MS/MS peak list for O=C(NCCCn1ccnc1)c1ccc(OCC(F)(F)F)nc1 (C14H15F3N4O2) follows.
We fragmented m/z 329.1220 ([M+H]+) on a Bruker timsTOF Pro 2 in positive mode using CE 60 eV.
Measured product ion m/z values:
204.027 <100>  176.033 <37>  136.038 <17>  107.037 <4>  101.020 <6>  95.013 <5>  93.021 <31>
CCS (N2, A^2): 179.4
